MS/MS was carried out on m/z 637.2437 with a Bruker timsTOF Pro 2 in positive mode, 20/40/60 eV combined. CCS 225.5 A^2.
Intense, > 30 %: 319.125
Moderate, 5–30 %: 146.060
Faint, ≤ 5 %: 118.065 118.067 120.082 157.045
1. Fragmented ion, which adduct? [2M+H]+
2. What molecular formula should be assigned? C17H16F2N2O2
3. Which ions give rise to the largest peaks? 319.125 C17H17F2N2O2+; 146.060 C9H8NO+
4. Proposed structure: O=C(NCCc1c(F)cc(O)cc1F)C1CC1c1cccnc1
5. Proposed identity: rac-(1R,2R)-N-[2-(2,6-difluoro-4-hydroxyphenyl)ethyl]-2-(pyridin-3-yl)cyclopropane-1-carboxamide
